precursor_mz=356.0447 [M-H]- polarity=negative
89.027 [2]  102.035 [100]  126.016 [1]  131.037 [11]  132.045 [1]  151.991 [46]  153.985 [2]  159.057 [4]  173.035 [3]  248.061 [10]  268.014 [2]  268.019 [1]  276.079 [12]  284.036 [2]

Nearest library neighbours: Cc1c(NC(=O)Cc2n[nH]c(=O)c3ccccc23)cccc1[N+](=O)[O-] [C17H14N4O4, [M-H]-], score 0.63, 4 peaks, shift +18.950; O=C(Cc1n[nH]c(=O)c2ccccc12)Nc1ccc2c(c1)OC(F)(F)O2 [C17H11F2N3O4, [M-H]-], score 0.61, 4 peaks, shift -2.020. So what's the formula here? C17H12ClN3O4. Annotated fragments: 276.079 C16H10N3O2-; 159.057 C9H7N2O-; 151.991 C7H3ClNO-. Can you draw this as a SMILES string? Cn1nc(C(=O)Nc2cc(C(=O)O)ccc2Cl)c2ccccc2c1=O. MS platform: Bruker timsTOF Pro 2. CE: 40 eV. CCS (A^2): 183.3.
